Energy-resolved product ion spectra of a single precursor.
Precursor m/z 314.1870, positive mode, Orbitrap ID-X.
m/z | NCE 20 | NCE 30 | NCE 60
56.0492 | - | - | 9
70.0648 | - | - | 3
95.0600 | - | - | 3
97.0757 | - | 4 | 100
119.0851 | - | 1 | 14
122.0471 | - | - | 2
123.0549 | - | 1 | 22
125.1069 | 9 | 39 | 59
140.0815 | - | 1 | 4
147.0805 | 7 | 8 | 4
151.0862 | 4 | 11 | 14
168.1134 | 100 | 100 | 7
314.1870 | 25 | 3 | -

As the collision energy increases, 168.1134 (C8H14N3O+) gives way to 97.0757 (C5H9N2+) as the dominant ion.
Adduct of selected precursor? [M+H]+
So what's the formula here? C18H23N3O2
Best-matching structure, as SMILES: CCn1nc(C)c(C(=O)NC2COc3c2ccc(C)c3C)c1C
